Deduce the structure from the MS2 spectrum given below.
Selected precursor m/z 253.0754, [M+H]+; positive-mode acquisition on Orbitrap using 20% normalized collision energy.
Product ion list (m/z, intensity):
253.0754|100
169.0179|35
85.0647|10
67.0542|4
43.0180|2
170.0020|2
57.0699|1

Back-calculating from [M+H]+, 253.0754 - 1.0073 yields a neutral mass of 252.0681 Da.
Mass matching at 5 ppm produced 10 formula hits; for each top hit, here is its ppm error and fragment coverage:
C10H12N4O2S +0.1 ppm, 100%
C10H18ClO3P -0.3 ppm, 97%
C11H18Cl2O2 -1.0 ppm, 97%
C9H14ClFN2O3 +1.7 ppm, 100%
C8H14FN2O4P +2.4 ppm, 100%
Tie-break: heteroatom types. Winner C10H12N4O2S (+0.1 ppm, RDBE 7); runner-up C9H14ClFN2O3 needs more element kinds.
Explained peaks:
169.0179 C5H5N4OS+, loss of C5H8O
85.0647 C5H9O+, loss of C5H4N4OS
67.0542 C5H7+, loss of C5H6N4O2S
Proposed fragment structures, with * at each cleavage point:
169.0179 *n1c(=S)[nH]c(=O)c2[nH]cnc21
85.0647 *CC1CCCO1
Structure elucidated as O=c1[nH]c(=S)n(CC2CCCO2)c2nc[nH]c12; its formula is C10H12N4O2S.
